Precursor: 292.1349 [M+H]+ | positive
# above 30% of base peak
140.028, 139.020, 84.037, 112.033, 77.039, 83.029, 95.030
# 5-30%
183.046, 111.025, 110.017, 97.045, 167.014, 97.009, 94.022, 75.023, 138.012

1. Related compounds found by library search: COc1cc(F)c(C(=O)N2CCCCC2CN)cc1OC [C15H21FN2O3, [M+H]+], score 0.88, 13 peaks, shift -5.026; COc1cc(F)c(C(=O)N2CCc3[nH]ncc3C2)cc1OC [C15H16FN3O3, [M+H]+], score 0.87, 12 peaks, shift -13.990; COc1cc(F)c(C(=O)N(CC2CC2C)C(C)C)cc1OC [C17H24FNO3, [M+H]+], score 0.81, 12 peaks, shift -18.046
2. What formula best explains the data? C16H18FNO3
3. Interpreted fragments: 140.028 C7H5FO2+; 139.020 C7H4FO2+; 112.033 C6H5FO+
4. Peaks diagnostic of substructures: 77.039 = phenyl
5. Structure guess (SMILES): C#CCN(CC1CC1)C(=O)c1cc(OC)c(OC)cc1F
6. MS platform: Bruker timsTOF Pro 2
7. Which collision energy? 60 eV
8. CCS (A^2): 165.5
